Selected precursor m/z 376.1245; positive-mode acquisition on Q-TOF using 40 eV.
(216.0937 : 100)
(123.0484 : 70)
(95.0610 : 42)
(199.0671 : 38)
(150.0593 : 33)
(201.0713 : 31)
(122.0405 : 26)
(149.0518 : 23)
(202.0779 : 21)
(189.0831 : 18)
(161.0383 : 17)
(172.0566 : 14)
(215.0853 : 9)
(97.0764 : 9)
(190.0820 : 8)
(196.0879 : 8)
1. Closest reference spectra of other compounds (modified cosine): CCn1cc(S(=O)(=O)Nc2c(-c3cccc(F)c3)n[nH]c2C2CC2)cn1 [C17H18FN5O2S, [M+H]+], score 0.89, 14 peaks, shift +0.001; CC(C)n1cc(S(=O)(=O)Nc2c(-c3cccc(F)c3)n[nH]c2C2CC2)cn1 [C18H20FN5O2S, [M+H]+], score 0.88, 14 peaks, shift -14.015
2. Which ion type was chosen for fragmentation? [M+H]+
3. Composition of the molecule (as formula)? C17H18FN5O2S
4. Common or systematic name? N-[5-cyclopropyl-3-(3-fluorophenyl)-1H-pyrazol-4-yl]-1,5-dimethyl-1H-pyrazole-4-sulfonamide
5. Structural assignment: c1(NS(=O)(=O)c2cnn(C)c2C)c(-c2cccc(F)c2)n[nH]c1C1CC1
